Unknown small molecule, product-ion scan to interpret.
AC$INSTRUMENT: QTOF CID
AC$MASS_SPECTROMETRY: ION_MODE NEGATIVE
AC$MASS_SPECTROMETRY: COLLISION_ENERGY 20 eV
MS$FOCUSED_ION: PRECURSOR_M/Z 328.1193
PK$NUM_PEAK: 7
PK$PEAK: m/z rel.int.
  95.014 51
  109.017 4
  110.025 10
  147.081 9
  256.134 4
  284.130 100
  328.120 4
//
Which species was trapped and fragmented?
[M-H]-
Neutral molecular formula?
C18H19NO5
Elucidated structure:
o1c(C(=O)O)ccc1C(=O)N1C(C)Cc2cc(OC)ccc2C1C
Which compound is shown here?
5-(6-methoxy-1,3-dimethyl-1,2,3,4-tetrahydroisoquinoline-2-carbonyl)furan-2-carboxylic acid
